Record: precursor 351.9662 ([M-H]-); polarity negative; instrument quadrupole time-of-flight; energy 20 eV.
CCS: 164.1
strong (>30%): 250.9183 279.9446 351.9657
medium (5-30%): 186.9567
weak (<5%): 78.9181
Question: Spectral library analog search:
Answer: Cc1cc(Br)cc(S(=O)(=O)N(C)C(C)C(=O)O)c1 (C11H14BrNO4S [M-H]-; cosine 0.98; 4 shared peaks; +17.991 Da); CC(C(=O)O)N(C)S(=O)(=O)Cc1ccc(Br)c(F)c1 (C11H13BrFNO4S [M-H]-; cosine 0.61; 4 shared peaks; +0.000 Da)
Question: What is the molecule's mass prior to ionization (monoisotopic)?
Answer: 352.9733
Question: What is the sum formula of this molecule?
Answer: C11H13BrFNO4S
Question: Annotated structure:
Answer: Cc1cc(F)c(Br)cc1S(=O)(=O)N(C)C(C)C(=O)O
